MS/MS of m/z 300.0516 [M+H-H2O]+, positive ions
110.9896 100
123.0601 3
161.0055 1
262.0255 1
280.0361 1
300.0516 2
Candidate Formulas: C16H7N5O3 (0.0 ppm), C16H15NO2S2 (+1.5 ppm), C10H12ClF4N3O2 (-1.7 ppm), C10H8N9O2P (+3.3 ppm), C13H13F2NO4S (+4.9 ppm); 32 CHNOPSFCl formulas within 5 ppm
Formula: C16H15NO2S2
Fragments: 110.9896 C5H3OS+
Smiles: c1ccc2cc(C(C)(O)CNC(=O)c3ccsc3)sc2c1
Instrument: Orbitrap ID-X
Collision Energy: 30% (normalized)
